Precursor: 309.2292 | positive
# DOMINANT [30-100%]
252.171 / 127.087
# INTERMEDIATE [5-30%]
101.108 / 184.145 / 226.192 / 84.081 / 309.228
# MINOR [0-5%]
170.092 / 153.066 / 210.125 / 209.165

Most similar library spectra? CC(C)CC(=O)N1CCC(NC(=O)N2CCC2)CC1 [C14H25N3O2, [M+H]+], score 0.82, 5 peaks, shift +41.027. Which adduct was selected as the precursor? [M+H]+. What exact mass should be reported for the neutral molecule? 308.2212. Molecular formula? C16H28N4O2. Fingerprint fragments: 84.081 = tetrahydropyridinium (piperidine type). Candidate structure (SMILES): C(=O)(NCC=C)NC1CCN(C(=O)NC2CCCCC2)CC1. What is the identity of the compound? N-cyclohexyl-4-{[(prop-2-en-1-yl)carbamoyl]amino}piperidine-1-carboxamide. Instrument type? Bruker timsTOF Pro 2. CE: 20 eV. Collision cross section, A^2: 179.0.
